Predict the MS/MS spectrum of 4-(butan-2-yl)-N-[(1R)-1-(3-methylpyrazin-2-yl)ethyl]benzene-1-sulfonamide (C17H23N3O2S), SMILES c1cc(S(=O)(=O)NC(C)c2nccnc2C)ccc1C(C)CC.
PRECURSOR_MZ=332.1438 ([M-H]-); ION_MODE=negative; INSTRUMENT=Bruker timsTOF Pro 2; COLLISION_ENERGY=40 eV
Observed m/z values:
# mass/charge;rel_int;Ion
148.113;12.3;
182.030;3.4;C8H8NO2S-
183.035;7.3;C8H9NO2S-
197.064;5.2;C10H13O2S-
212.075;100.0;C10H14NO2S-
